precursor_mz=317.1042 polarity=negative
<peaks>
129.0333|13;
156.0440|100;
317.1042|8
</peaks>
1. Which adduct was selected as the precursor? [M-H]-
2. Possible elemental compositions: C18H14N4O2 (-0.6 ppm), C13H17F3N4S (-3.5 ppm), C12H25Cl2FN2S (+4.8 ppm); 33 CHNOPSFCl formulas within 5 ppm
3. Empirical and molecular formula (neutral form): C18H14N4O2
4. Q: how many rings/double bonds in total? 14
5. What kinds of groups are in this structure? benzene ring, imidazole
6. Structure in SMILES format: c1ccc2c(c1)OCCC2c1nc(-c2ccc3nc[nH]c3c2)no1
7. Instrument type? Orbitrap ID-X, MSn scans merged into one pseudo-MS2
8. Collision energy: NCE 20/30/40/45/60 merged
